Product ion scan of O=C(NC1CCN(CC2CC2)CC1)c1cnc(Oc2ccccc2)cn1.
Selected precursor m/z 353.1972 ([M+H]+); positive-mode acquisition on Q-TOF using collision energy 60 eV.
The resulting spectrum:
strong (>30%): 82.066 [C5H8N+] 84.082 [C5H10N+] 116.050 144.045 171.056 [C10H7N2O+]
medium (5-30%): 67.055 [C5H7+] 77.040 [C6H5+] 89.039 96.081 [C6H10N+] 108.081 [C7H10N+] 110.097 [C7H12N+] 136.113 [C9H14N+] 138.128 [C9H16N+] 170.072 [C10H8N3+] 198.067 [C11H8N3O+] 199.051 [C11H7N2O2+]
weak (<5%): 79.055 [C6H7+] 81.058 [C5H7N+] 81.071 [C6H9+] 97.089 [C6H11N+]
